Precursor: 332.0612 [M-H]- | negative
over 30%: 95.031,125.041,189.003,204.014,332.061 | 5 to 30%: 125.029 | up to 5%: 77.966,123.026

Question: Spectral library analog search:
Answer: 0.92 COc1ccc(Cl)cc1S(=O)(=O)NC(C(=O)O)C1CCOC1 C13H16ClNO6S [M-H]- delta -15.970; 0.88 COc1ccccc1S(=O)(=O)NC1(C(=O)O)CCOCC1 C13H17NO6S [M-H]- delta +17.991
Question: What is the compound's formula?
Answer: C13H16FNO6S
Question: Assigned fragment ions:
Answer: 204.014 C7H7FNO3S-; 189.003 C7H6FO3S-; 125.041 C7H6FO-; 95.031 C6H4F-; 77.966 NO2S-
Question: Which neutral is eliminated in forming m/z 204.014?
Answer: C6H8O3
Question: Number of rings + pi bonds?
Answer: 6
Question: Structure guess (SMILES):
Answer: COc1ccc(F)cc1S(=O)(=O)NC(C(=O)O)C1CCOC1
Question: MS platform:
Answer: Bruker timsTOF Pro 2
Question: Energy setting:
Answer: 20/40/60 eV combined
Question: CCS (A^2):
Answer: 168.0
